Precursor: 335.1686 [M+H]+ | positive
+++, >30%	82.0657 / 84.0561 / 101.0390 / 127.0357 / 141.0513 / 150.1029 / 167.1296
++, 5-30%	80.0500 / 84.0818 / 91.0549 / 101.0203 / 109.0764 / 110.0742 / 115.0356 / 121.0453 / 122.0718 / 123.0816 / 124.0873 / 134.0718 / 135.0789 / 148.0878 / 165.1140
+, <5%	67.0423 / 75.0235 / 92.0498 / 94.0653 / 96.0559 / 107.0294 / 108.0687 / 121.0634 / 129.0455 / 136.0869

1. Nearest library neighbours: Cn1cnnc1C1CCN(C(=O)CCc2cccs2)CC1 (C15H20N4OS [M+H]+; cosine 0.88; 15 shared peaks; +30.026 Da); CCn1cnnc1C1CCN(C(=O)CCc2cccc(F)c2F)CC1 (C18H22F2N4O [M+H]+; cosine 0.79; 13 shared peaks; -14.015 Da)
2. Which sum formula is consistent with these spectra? C17H20F2N4O
3. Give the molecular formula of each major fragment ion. 167.1296 C8H15N4+, 150.1029 C8H12N3+, 141.0513 C8H7F2+, 127.0357 C7H5F2+, 121.0453 C8H6F+, 101.0390 C8H5+, 84.0561 C3H6N3+, 82.0657 C5H8N+
4. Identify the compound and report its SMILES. Cn1cnnc1C1CCN(C(=O)CCc2ccc(F)c(F)c2)CC1
5. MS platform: Bruker timsTOF Pro 2
6. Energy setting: 60 eV
7. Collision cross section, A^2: 167.8
